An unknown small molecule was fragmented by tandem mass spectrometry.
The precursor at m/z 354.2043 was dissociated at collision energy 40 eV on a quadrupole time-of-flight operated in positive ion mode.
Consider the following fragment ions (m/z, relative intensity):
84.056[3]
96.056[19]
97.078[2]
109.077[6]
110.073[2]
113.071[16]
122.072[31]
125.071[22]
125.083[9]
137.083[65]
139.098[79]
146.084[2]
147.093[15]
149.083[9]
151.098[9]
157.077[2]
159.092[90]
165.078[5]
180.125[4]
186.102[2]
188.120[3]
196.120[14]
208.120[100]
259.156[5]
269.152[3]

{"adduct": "[M+H]+", "neutral_mass": "353.1964", "fragments": "208.120 C9H14N5O+, 159.092 C10H11N2+, 139.098 C6H11N4+, 137.083 C6H9N4+, 122.072 C6H8N3+", "formula": "C18H23N7O", "smiles": "CNC(=O)C1Cn2c(C)nnc2CN1CCc1nc2ccccc2n1C"}
